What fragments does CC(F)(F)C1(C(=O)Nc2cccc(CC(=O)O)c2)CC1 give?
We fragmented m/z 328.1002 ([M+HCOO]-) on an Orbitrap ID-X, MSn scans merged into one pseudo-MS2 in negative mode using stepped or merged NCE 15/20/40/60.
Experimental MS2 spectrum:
strong (>30%): 198.0923 218.0985 238.1046 282.0943
medium (5-30%): 65.0396 132.0455 158.0611 184.0767 204.0828 212.0717 224.0891 232.0778 250.0882 252.0839 270.0942
weak (<5%): 146.0612
